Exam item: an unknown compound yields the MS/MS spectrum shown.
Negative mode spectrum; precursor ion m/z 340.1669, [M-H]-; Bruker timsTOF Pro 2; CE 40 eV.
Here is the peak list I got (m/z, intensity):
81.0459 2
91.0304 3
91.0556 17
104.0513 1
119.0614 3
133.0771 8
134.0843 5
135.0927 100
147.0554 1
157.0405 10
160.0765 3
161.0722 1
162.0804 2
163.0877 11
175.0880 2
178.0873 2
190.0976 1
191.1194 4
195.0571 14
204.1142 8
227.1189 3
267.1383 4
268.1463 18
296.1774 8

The [M-H]- assignment implies a neutral mass of 340.1669 + 1.0073 = 341.1742 Da.
Accurate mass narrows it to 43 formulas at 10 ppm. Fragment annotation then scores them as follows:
C19H23N3O3 +0.7 ppm, 100%
C12H23N9OS -1.3 ppm, 90%
C16H24FN3O4 -2.7 ppm, 94%
C13H24N7O2P +3.7 ppm, 94%
C12H20FN9O2 +5.2 ppm, 100%
Rather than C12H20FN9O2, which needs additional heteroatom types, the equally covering C19H23N3O3 is selected (+0.7 ppm, RDBE 10).
Fragment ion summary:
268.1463 C16H18N3O-, loss of C3H4O2
195.0571 C12H7N2O-, loss of C7H15NO2
163.0877 C9H11N2O-, loss of C10H11NO2
157.0405 C9H5N2O-, loss of C10H17NO2
135.0927 C8H11N2-, loss of C11H11NO3
133.0771 C8H9N2-, loss of C11H13NO3
91.0556 C7H7-, loss of C12H15N3O3
The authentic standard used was 2-(N-benzyl-1-{5-methyl-4H,5H,6H,7H-pyrazolo[1,5-a]pyridin-3-yl}formamido)propanoic acid, C19H23N3O3, SMILES CC1CCn2ncc(C(=O)N(Cc3ccccc3)C(C)C(=O)O)c2C1.
